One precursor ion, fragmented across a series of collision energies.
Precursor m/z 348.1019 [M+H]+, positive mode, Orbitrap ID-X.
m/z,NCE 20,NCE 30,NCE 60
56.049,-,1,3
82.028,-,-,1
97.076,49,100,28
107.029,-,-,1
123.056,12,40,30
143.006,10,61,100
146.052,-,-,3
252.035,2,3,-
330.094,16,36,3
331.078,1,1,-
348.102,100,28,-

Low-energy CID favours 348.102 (C16H16ClFN5O+), whereas high-energy CID favours 143.006 (C7H5ClF+).
Question: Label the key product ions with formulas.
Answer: 330.094 C16H14ClFN5+, 143.006 C7H5ClF+, 123.056 C6H7N2O+, 97.076 C5H9N2+
Question: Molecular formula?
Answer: C16H15ClFN5O
Question: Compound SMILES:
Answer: Cc1nn(C)cc1C(=O)Nc1ccn(Cc2c(F)cccc2Cl)n1
